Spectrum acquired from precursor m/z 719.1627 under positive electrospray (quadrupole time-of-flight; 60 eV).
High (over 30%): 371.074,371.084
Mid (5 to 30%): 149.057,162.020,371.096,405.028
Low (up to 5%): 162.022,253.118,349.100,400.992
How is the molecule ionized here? [2M+Na]+
What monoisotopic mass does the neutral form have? 348.0859
Candidate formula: C18H12N4O4
Label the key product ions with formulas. 162.020 C8H4NO3+
What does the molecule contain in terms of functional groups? amide; benzene ring; furan; pyrimidine
Inferred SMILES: O=C(Nc1ccc(Oc2ncccn2)cc1)c1ncoc1-c1ccco1
